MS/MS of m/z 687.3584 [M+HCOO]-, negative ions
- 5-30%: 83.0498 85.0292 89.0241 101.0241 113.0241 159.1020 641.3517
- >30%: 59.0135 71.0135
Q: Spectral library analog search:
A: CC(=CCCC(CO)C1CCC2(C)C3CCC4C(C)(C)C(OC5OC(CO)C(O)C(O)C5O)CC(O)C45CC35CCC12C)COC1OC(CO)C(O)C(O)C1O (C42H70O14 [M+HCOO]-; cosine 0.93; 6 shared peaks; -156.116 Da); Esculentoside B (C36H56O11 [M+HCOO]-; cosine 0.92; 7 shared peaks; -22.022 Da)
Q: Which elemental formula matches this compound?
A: C33H54O12
Q: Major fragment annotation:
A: 101.0241 C4H5O3-, 89.0241 C3H5O3-, 85.0292 C4H5O2-, 71.0135 C3H3O2-, 59.0135 C2H3O2-
Q: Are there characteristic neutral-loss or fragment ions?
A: 113.0241 = hexuronic-acid or hexose ring fragment; 59.0135 = acetate or sugar cross-ring ion
Q: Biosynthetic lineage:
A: Terpenoids > Steroids > Ecdysteroids
Q: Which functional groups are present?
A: ketone; alcohol; glycoside; steroid-type tetracycle
Q: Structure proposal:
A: CC(C)(CCC(O)C(C)(O)C1CCC2(O)C3=CC(=O)C4CC(O)C(O)CC4(C)C3CCC12C)OC1OC(CO)C(O)C(O)C1O
Q: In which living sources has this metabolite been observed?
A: Rhaponticum carthamoides, Pfaffia iresinoides
Q: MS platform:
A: Orbitrap ID-X
Q: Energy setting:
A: merged NCE 15/20/60
